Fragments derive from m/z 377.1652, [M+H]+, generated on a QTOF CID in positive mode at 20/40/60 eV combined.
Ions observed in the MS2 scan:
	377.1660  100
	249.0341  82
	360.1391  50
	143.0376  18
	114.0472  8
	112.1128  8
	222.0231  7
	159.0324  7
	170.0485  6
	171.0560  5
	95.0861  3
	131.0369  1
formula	C18H24N4O3S
smiles	CC1CCCN(C(=O)c2cnn(-c3ccccc3S(C)(=O)=O)c2)C1CN
